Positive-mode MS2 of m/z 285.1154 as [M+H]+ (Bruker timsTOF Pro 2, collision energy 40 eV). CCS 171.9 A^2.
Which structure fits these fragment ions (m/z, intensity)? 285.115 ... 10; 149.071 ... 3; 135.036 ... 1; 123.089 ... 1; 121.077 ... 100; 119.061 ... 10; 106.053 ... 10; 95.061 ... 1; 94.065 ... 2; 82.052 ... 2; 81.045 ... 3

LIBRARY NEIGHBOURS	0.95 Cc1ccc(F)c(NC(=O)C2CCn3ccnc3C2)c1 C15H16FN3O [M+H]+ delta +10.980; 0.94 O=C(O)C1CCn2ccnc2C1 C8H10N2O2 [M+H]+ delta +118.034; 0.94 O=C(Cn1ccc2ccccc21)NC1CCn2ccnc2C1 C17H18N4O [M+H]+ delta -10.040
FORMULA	C15H13FN4O
FRAGMENTS	119.061 C7H7N2+, 106.053 C6H6N2+, 81.045 C4H5N2+
GROUPS	amide, nitrile, benzene ring, imidazole, aryl fluoride
SMILES	N#Cc1cc(NC(=O)C2CCn3ccnc3C2)ccc1F
